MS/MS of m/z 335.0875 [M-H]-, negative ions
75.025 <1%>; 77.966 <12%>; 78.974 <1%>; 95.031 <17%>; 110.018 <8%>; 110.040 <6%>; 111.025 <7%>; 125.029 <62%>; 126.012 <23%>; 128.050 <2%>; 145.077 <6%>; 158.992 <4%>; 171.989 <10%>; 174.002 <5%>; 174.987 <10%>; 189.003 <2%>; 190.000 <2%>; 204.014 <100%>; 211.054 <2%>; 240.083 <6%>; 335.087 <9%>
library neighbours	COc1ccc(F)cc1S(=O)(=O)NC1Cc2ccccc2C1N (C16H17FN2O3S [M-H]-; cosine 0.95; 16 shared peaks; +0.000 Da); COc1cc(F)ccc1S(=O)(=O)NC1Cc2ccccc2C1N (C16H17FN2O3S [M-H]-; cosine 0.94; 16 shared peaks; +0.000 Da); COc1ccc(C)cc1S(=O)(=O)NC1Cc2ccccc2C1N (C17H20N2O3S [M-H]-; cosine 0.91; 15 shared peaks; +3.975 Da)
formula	C16H17FN2O3S
fragments	204.014 C7H7FNO3S-, 174.987 C6H4FO3S-, 171.989 C6H3FNO2S-, 145.077 C9H9N2-, 111.025 C6H4FO-, 110.018 C6H3FO-, 95.031 C6H4F-, 77.966 NO2S-
smiles	COc1c(F)cccc1S(=O)(=O)NC1Cc2ccccc2C1N
instrument	Bruker timsTOF Pro 2
collision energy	40 eV
ccs	173.1
